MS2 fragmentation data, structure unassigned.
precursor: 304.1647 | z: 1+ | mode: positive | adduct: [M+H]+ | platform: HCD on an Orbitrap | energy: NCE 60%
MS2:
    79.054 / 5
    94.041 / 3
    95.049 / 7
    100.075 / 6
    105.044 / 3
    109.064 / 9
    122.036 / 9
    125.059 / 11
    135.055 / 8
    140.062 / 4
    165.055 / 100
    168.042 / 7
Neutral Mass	303.1583
Fragments	165.055 C9H9O3+, 125.059 C7H9O2+, 109.064 C7H9O+
Formula	C16H21N3O3
Rdbe	8
Smiles	O(C)c1ccc(OC)c(C(=O)Nc2cc(C)nn2C(C)C)c1
